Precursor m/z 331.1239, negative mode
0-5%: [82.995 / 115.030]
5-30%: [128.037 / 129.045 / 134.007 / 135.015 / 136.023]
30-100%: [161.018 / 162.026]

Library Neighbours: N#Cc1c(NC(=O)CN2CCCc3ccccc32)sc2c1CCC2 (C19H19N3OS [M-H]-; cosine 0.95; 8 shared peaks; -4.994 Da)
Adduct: [M-H]-
Formula: C16H20N4O2S
Groups: amide, tertiary amine, nitrile, pyrrolidine, thiophene
Smiles: CC(C(=O)Nc1sc2c(c1C#N)CCC2)N1CCC(C(N)=O)C1
Instrument: Bruker timsTOF Pro 2
Collision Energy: 60 eV
Ccs: 181.7
